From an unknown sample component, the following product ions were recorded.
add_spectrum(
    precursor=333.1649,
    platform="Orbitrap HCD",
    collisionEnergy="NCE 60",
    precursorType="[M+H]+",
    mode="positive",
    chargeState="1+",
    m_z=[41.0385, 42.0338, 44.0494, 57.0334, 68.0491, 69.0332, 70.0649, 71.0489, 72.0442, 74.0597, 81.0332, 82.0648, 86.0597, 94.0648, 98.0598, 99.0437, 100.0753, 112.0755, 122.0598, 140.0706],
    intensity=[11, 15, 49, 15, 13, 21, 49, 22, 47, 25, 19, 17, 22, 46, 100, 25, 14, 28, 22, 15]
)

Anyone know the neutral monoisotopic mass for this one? 332.1584
Deduce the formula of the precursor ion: C14H25N2O7+
What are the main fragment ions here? 112.0755 C6H10NO+; 99.0437 C5H7O2+; 98.0598 C5H8NO+; 94.0648 C6H8N+; 74.0597 C3H8NO+; 72.0442 C3H6NO+; 70.0649 C4H8N+; 44.0494 C2H6N+
Annotate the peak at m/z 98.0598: C5H8NO+
m/z 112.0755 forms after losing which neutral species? C8H15NO6
Deduce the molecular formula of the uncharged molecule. C14H24N2O7
Number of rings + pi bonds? 4
Likely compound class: Dioxanes / 1,4-dioxanes
Which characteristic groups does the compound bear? ketone, alcohol, secondary amine
Assigned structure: N(C)C1C(O)C(NC)C2OC3(O)C(=O)CC(C)OC3OC2C1O
Name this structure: Spectinomycin
